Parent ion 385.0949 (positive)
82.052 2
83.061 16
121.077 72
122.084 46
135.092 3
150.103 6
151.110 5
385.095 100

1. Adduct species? [M+H]+
2. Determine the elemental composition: C16H15F3N4O2S
3. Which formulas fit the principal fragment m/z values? 122.084 C7H10N2+, 83.061 C4H7N2+
4. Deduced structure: N#Cc1ccc(S(=O)(=O)NCC2CCn3ccnc3C2)cc1C(F)(F)F
5. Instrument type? Bruker timsTOF Pro 2
6. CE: 40 eV
7. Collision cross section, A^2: 186.8
